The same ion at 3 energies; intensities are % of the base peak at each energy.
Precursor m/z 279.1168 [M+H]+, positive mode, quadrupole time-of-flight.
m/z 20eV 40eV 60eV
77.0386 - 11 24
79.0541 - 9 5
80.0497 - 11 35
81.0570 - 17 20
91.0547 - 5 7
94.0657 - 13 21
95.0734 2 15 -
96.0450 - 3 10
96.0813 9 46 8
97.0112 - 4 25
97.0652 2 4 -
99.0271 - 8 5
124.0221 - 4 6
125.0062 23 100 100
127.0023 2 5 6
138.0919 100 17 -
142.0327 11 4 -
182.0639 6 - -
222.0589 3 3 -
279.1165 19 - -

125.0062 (C6H5OS+) becomes the base peak at high energy, while 138.0919 (C8H12NO+) holds that role at low energy.
{"fragments": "142.0327 C6H8NOS+, 138.0919 C8H12NO+, 125.0062 C6H5OS+, 97.0112 C5H5S+, 96.0813 C6H10N+, 96.0450 C5H6NO+, 95.0734 C6H9N+, 94.0657 C6H8N+", "formula": "C14H18N2O2S", "smiles": "CCC(NC(=O)c1ccc(C)s1)c1c(C)noc1C"}
